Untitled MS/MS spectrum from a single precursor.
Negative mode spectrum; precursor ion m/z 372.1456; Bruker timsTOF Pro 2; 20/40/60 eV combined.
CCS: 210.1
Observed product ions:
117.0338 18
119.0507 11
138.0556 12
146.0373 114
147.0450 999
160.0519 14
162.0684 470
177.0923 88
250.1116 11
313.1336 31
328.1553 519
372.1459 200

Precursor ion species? [M-H]-
Neutral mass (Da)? 373.1525
Q: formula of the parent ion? C20H22NO6-
Determine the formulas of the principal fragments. 328.1553 C19H22NO4-, 313.1336 C18H19NO4-, 177.0923 C11H13O2-, 162.0684 C10H10O2-, 147.0450 C9H7O2-, 146.0373 C9H6O2-
Give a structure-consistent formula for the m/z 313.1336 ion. C18H19NO4-
In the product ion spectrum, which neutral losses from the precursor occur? CO2 (carbon dioxide) to 328.1553
Suggest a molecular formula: C20H23NO6
Degrees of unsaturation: 10
Contained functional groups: carboxylic acid; amide; methoxy; benzene ring; furan
What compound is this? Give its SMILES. COc1cc2c(cc1OC)C(CC(=O)O)N(C(=O)c1cc(C)oc1C)CC2
So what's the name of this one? 2-[2-(2,5-dimethylfuran-3-carbonyl)-6,7-dimethoxy-1,2,3,4-tetrahydroisoquinolin-1-yl]acetic acid
